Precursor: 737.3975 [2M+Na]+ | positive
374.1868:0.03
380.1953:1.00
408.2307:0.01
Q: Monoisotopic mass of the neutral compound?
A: 357.2052
Q: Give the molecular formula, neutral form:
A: C20H27N3O3
Q: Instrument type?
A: Bruker timsTOF Pro 2
Q: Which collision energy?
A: 40 eV
Q: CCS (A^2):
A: 261.9
